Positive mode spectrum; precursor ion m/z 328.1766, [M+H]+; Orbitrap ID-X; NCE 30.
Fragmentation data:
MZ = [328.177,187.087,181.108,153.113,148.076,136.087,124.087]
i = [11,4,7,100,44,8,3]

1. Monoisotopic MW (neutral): 327.1695
2. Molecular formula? C17H21N5O2
3. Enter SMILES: O=C(NCc1nnc2n1CCCC2)C1NCCOc2ccccc21
